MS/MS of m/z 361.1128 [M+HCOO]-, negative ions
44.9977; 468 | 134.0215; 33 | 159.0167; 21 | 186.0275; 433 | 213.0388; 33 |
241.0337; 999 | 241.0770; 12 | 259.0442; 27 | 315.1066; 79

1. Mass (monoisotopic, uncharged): 316.1147
2. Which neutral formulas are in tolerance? C13H15F3N4O2 (-0.4 ppm), C10H22ClFN4O2S (+3.1 ppm), C12H22F2O5S (-3.2 ppm), C10H16N6O6 (+4.6 ppm); 28 CHNOPSFCl formulas within 5 ppm
3. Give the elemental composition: C13H15F3N4O2
4. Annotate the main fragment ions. 315.1066 C13H14F3N4O2-, 186.0275 C7H3F3N3-, 44.9977 CHO2-
5. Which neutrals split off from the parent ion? CH2O2 (formic acid from the adduct) to 315.1066
6. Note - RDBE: 7
7. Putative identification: tert-butyl n-{[7-(trifluoromethyl)-[1,2,4]triazolo[4,3-a]pyridin-3-yl]methyl}carbamate
8. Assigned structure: CC(C)(C)OC(=O)NCc1nnc2cc(C(F)(F)F)ccn12
9. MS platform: Orbitrap ID-X
10. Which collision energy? merged NCE 15/20/60
